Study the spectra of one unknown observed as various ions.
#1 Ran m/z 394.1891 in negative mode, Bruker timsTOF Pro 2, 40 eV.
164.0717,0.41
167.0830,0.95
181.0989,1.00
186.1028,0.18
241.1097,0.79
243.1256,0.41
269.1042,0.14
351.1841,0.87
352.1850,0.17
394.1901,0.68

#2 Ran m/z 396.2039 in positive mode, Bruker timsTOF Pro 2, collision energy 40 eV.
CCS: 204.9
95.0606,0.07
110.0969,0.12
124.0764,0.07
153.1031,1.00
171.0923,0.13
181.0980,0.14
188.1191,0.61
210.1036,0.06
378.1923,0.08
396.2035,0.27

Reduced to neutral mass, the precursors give 395.1964 from 394.1891 as [M-H]-; 395.1966 from 396.2039 as [M+H]+.
{"formula": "C21H25N5O3", "fragments": "from the [M+H]+ precursor, 188.1191 C11H14N3+; 181.0980 C9H13N2O2+; 171.0923 C11H11N2+; 153.1031 C8H13N2O+; 110.0969 C7H12N+", "smiles": "O=C1NC2(CCCCC2)C(=O)N1CC(=O)Nc1c(C)nn(-c2ccccc2)c1C", "name": "N-(3,5-dimethyl-1-phenyl-1H-pyrazol-4-yl)-2-{2,4-dioxo-1,3-diazaspiro[4.5]decan-3-yl}acetamide"}
